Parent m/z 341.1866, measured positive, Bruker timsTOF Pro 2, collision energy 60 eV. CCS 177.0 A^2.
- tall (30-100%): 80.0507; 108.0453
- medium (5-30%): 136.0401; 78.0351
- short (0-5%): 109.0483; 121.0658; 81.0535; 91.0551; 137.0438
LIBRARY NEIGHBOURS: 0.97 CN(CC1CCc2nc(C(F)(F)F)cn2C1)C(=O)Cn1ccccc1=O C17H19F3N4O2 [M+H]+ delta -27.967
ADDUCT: [M+H]+
FORMULA: C20H24N2O3
FRAGMENTS: 136.0401 C7H6NO2+; 121.0658 C8H9O+; 108.0453 C6H6NO+; 80.0507 C5H6N+; 78.0351 C5H4N+
SMILES: COc1ccc(C2CCCCCN2C(=O)Cn2ccccc2=O)cc1
NAME: 1-{2-[2-(4-methoxyphenyl)azepan-1-yl]-2-oxoethyl}-1,2-dihydropyridin-2-one
